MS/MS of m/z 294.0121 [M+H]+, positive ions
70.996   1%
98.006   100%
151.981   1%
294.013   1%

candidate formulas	C10H7N5O2S2 (+2.4 ppm), C12H5ClF5N (+6.0 ppm), C7H8F4NO5P (-9.6 ppm); 53 CHNOPSFCl formulas within 10 ppm
formula	C10H7N5O2S2
fragments	98.006 C4H4NS+
smiles	O=C(OCc1cncs1)c1sccc1-n1cnnn1
instrument	Bruker timsTOF Pro 2
collision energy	20 eV
ccs	157.7
